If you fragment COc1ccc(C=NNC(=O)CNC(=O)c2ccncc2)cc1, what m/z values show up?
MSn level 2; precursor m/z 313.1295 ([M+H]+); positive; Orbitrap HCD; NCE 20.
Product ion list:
m/e:
106.0286 134.0599 135.0551 136.0756 151.0864 163.0500 313.1295
intensity:
3 4 36 4 100 21 28
ion:
[C6H4NO+] [C8H8NO+] [C7H7N2O+] [C8H10NO+] [C8H11N2O+] [C8H7N2O2+] [C16H17N4O3+]
